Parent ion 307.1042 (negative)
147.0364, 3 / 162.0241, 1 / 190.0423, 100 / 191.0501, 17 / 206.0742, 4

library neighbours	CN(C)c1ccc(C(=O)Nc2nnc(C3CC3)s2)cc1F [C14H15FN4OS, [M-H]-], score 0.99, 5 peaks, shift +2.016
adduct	[M-H]-
neutral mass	308.1107
candidate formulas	C9H20F3N2O4P (+0.6 ppm), C14H17FN4OS (+2.5 ppm), C19H14F2N2 (-3.3 ppm), C13H19ClF2N2O2 (+3.8 ppm), C11H21N2O6P (-7.3 ppm); 42 CHNOPSFCl formulas within 10 ppm
formula	C14H17FN4OS
precursor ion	C14H16FN4OS-
smiles	CC(C)c1nnc(NC(=O)c2ccc(N(C)C)c(F)c2)s1
instrument	Bruker timsTOF Pro 2
collision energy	60 eV
ccs	178.7
